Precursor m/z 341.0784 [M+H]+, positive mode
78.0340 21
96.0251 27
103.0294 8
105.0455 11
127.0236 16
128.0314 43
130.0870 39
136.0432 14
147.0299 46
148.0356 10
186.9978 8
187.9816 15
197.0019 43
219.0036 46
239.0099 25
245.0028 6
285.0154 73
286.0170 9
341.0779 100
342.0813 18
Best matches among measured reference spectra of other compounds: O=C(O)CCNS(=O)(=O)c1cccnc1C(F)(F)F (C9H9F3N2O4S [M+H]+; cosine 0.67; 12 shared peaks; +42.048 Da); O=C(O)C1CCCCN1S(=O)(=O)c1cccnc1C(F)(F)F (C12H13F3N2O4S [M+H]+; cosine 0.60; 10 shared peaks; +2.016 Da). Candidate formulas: C14H19ClF2O3S (-0.1 ppm), C12H15F3N2O4S (+1.9 ppm), C13H8F4N6O (+4.6 ppm), C17H12N2O6 (+4.7 ppm), C13H16F3O5P (+7.0 ppm); 114 CHNOPSFCl formulas within 10 ppm. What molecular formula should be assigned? C12H15F3N2O4S. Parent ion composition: C12H16F3N2O4S+. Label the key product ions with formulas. 285.0154 C8H8F3N2O4S+, 239.0099 C7H6F3N2O2S+, 219.0036 C7H5F2N2O2S+, 197.0019 C7H5N2O3S+, 130.0870 C6H12NO2+. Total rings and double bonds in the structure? 5. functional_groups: carboxylic acid; sulfonamide; pyridine; trifluoromethyl. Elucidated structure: CCC(C)N(CC(=O)O)S(=O)(=O)c1cccnc1C(F)(F)F. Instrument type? Bruker timsTOF Pro 2. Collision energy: 20/40/60 eV combined. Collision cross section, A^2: 163.2.
